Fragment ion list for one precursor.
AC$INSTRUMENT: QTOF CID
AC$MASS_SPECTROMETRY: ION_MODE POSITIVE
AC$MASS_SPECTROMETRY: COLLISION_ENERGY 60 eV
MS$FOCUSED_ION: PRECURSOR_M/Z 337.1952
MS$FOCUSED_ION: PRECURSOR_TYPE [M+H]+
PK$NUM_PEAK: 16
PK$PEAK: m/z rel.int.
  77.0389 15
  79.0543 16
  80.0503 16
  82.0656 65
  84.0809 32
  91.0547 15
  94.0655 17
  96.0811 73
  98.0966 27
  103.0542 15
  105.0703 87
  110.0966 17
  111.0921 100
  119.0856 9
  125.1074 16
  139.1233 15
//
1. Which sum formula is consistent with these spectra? C18H28N2O2S
2. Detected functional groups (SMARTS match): sulfone, tertiary amine, benzene ring
3. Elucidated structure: Cc1ccc(C)c(S(=O)(=O)CCN2CCCN(C3CC3)CC2)c1
